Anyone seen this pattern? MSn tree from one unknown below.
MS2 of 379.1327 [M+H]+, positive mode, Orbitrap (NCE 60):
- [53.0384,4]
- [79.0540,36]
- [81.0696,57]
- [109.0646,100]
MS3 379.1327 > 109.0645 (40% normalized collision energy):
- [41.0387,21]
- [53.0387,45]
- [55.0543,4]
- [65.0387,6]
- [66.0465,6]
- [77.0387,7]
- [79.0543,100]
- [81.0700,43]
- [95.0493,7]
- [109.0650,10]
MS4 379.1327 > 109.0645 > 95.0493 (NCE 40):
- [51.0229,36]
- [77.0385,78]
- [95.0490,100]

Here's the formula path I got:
C18H23N2O5S+ -(C11H14N2O4S)-> C7H9O+ -(CH2)-> C6H7O+
{"formula": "C18H22N2O5S", "smiles": "O=C(C1=C(C)CCC1)N1CCN(S(=O)(=O)c2ccc(C(=O)O)cc2)CC1"}
